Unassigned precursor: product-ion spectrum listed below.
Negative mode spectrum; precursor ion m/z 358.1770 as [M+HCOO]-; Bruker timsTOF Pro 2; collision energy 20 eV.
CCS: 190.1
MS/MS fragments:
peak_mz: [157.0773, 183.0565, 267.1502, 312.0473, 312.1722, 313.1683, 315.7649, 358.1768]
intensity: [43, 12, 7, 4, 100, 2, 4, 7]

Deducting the [M+HCOO]- adduct from the precursor gives 358.1770 - 44.9982 = 313.1788 Da.
Mass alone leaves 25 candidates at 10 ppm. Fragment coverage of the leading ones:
C8H21F2N9O2 +0.5 ppm, 95%
C18H23N3O2 -0.7 ppm, 95%
C14H19N9 +7.8 ppm, 95%
C18H23N3O2 and C14H19N9 explain the fragments about equally well. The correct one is C18H23N3O2 (-0.7 ppm, RDBE 9).
Interpretation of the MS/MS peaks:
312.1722 C18H22N3O2-, loss of formic acid from the adduct (CH2O2)
267.1502 C17H19N2O-, loss of C2H5NO3
183.0565 C11H7N2O-, loss of C8H17NO3
157.0773 C10H9N2-, loss of C9H15NO4
These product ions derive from c1cc2ncccc2cc1CNC(=O)NC(CC)C1CCCO1, molecular formula C18H23N3O2.
